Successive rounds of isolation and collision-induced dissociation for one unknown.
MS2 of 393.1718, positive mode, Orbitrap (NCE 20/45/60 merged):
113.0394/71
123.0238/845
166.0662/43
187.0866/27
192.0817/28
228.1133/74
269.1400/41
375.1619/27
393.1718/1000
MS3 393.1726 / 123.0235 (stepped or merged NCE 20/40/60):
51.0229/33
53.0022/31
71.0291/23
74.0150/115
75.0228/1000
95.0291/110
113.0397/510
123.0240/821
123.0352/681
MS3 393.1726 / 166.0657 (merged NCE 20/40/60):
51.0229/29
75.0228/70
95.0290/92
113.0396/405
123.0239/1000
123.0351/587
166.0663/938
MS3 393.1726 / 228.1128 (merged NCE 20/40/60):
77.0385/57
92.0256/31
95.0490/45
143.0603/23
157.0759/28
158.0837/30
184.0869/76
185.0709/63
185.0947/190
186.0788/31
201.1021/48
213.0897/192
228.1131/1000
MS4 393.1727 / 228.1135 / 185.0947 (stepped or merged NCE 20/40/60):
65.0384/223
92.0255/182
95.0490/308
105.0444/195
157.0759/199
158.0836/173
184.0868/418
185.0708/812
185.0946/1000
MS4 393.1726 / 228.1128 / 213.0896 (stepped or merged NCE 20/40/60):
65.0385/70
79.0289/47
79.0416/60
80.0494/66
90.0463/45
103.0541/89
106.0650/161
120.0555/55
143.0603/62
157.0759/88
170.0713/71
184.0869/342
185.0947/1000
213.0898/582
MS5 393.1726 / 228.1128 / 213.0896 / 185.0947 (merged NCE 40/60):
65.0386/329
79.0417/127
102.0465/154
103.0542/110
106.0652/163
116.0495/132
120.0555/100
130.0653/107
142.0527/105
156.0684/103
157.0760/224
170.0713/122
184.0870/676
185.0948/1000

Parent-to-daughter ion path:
C22H22FN4O2+, minus C15H18N4O gives C7H4FO+
C22H22FN4O2+, minus C13H13N3O gives C9H9FNO+
C22H22FN4O2+, minus C9H8FNO gives C13H14N3O+, minus C2H3O gives C11H11N3+
C22H22FN4O2+, minus C9H8FNO gives C13H14N3O+, minus CH3 gives C12H11N3O+, minus CO gives C11H11N3+
Adduct	[M+H]+
Formula	C22H21FN4O2
Smiles	O(C)c1ccc(-c2ccc(N3CCN(C(=O)c4cccc(F)c4)CC3)nn2)cc1
